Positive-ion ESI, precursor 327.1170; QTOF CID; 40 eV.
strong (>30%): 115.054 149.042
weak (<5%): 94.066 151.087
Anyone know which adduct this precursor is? [M+H]+
Formulas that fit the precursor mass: C10H20ClFN6OS (+1.6 ppm), C18H18N2O2S (+2.5 ppm), C19H19O3P (+7.8 ppm); 66 CHNOPSFCl formulas within 10 ppm
MolecularFormula: C18H18N2O2S
Key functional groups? amide, thioether, benzene ring
In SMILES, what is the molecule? CNC(=O)c1cccc(NC(=O)C2SCCc3ccccc32)c1
What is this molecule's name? N-[3-(methylcarbamoyl)phenyl]-3,4-dihydro-1H-2-benzothiopyran-1-carboxamide
